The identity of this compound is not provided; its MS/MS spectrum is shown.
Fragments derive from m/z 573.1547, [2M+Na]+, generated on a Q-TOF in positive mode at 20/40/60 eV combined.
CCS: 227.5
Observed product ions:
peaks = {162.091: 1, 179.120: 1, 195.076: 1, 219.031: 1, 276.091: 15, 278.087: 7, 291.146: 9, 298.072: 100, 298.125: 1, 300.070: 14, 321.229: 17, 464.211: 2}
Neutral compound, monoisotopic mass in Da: 275.0825. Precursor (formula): C28H28Cl2N6NaO2+. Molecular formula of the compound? C14H14ClN3O. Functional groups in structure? amide, primary amine, benzene ring, pyridine, pyrrolidine, aryl chloride. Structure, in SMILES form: NC1CCN(C(=O)c2ccc3ccc(Cl)cc3n2)C1.
